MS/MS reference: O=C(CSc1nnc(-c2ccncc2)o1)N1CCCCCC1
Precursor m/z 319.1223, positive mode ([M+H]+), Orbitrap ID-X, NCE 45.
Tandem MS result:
strong (>30%): 98.0962 [C6H12N+] 121.0395 123.0135 [C6H5NS+] 136.0214 172.0791 [C8H14NOS+]
medium (5-30%): 92.0492 [C6H6N+] 124.1119 [C8H14N+] 140.0163
